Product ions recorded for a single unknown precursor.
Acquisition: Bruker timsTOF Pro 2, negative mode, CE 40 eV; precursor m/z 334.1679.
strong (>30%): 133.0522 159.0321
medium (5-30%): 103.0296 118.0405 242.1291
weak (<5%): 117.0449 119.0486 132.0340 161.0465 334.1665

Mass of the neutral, [M-H]- basis: 334.1679 + 1.0073 = 335.1752 Da
Within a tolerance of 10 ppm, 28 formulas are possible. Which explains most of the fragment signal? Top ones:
C19H21N5O +1.7 ppm, 100%
C16H22FN5O2 -1.7 ppm, 100%
C17H26N3O2P -3.2 ppm, 100%
C18H26ClN3O -3.8 ppm, 100%
C16H25N5OS -8.4 ppm, 100%
Tie-break: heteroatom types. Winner C19H21N5O (+1.7 ppm, RDBE 12); runner-up C16H22FN5O2 needs more element kinds.
Proposed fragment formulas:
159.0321 C7H3N4O-, loss of C12H17N
133.0522 C6H5N4-, loss of C13H15NO
118.0405 C6H4N3-, loss of C13H16N2O
103.0296 C6H3N2-, loss of C13H17N3O
Pretty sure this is c1cccc(CCC2CCCN2C(=O)Nc2nnc3ccccn23)c1 - formula checks out as C19H21N5O.
